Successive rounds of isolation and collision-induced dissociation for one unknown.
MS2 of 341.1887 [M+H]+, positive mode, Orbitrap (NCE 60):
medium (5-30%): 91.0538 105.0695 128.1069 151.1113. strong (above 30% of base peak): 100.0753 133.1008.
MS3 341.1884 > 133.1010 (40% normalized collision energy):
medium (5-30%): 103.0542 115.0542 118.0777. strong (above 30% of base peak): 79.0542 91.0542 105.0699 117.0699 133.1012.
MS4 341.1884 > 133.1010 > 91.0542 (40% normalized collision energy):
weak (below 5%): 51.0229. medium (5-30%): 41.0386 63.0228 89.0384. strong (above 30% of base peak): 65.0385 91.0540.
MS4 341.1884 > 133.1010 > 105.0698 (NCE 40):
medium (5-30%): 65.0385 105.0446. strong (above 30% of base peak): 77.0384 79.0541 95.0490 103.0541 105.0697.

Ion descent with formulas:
C17H29N2O3S+ -(C7H16N2O3S)-> C10H13+ -(C3H6)-> C7H7+
C17H29N2O3S+ -(C7H16N2O3S)-> C10H13+ -(C2H4)-> C8H9+
Q: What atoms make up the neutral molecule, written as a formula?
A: C17H28N2O3S
Q: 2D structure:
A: Cc1cc(C)c(C)c(S(=O)(=O)NCCCN2CCOCC2)c1C
